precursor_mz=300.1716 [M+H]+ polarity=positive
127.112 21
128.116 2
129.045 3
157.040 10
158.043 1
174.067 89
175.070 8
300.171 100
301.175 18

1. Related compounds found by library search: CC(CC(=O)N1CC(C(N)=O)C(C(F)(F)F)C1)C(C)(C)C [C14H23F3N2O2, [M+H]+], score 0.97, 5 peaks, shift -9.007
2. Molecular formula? C17H21N3O2
3. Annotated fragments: 174.067 C9H8N3O+, 157.040 C9H5N2O+, 127.112 C8H15O+
4. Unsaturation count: 9
5. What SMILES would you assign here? CC(C)(NC(=O)c1nccc2cccnc12)C1CCCCO1
6. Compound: N-[2-(oxan-2-yl)propan-2-yl]-1,7-naphthyridine-8-carboxamide
7. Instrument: Bruker timsTOF Pro 2
8. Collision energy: 20 eV
9. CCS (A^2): 168.8
